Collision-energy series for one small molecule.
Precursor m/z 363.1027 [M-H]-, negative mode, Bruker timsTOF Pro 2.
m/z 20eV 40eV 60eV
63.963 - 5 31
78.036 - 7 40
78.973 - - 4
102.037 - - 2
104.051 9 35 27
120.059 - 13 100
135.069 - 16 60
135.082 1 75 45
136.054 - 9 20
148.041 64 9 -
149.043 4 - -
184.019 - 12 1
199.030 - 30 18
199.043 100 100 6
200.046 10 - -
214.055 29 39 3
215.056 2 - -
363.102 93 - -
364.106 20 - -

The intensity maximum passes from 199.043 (C9H11O3S-) at low energy to 120.059 (C8H8O-) at high energy.
Composition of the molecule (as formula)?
C17H20N2O5S
What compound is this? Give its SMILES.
COc1cc(C)c(S(=O)(=O)NC(Cc2ccncc2)C(=O)O)cc1C
